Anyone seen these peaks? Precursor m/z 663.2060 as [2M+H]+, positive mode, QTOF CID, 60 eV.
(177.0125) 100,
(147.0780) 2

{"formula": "C16H17N3O3S", "fragments": "177.0125 C8H5N2OS+", "groups": "carboxylic acid; amide; pyrrolidine; thiophene; pyrazole", "smiles": "O=C(O)C1C2CCCC2CN1C(=O)c1ccc(-c2cc[nH]n2)s1"}
